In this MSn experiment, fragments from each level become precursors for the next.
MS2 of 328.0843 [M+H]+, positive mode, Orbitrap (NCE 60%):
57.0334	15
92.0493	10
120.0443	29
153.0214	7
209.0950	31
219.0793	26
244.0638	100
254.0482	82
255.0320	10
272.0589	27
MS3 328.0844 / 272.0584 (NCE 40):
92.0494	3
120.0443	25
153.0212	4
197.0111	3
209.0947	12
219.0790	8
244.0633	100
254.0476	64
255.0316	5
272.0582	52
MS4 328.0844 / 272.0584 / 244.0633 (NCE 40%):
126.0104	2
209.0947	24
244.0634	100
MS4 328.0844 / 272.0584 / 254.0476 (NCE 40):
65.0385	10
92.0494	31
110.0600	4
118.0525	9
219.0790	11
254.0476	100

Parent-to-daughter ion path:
C17H15ClN3O2+, minus C3H4O gives C14H11ClN3O+, minus CO gives C13H11ClN3+
C17H15ClN3O2+, minus C3H4O gives C14H11ClN3O+, minus H2O gives C14H9ClN3+
Deduce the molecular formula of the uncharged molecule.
C17H14ClN3O2
Proposed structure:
CCC(=O)Nc1ccccc1-c1nc2cc(Cl)ccc2[nH]c1=O
